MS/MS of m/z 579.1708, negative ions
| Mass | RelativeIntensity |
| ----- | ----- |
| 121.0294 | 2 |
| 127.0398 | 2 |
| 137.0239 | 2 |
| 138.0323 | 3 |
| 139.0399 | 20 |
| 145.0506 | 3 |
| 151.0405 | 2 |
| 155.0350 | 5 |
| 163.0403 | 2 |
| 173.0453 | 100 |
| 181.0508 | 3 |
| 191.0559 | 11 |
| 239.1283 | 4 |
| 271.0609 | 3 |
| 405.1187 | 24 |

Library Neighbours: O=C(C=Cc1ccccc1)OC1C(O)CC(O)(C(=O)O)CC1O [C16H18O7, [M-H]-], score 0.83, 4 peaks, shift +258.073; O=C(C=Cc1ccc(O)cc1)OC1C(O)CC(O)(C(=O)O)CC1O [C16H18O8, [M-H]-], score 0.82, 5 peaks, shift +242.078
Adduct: [M-H]-
Neutral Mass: 580.1792
Candidate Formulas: C31H34FN2O2PS2 (-0.4 ppm), C27H32O14 (-1.9 ppm), C25H36ClF6O2PS (+2.5 ppm), C26H33ClN4O7S (+3.8 ppm); 377 CHNOPSFCl formulas within 5 ppm
Formula: C27H32O14
Fragments: 405.1187 C20H21O9-, 191.0559 C7H11O6-, 173.0453 C7H9O5-, 155.0350 C7H7O4-, 139.0399 C7H7O3-
Class: Carbohydrates and carbohydrate conjugates
Groups: ester; phenol; alcohol; glycoside; benzene ring
Smiles: O=C(OCC1OC(Oc2ccc(O)cc2COC(=O)C2(O)C(O)CCC(O)C2O)C(O)C(O)C1O)c1ccccc1
Instrument: Orbitrap ID-X
Collision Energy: NCE 20%
